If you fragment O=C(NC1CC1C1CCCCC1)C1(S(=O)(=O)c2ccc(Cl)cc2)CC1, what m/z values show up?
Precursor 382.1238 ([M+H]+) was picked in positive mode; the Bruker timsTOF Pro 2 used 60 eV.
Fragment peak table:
strong (>30%): 111.000 138.996
medium (5-30%): 81.071 115.055 116.063
weak (<5%): 75.023 79.055 158.967
Collision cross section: 192.9
